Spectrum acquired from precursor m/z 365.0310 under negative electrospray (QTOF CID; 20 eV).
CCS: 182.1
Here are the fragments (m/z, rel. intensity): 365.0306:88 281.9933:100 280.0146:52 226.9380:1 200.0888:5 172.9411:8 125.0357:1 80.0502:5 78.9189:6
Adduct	[M-H]-
Formula	C16H16BrFN2O2
Smiles	Cc1cc(C(=O)NC(CC2CC2)c2cc(F)cc(Br)c2)on1
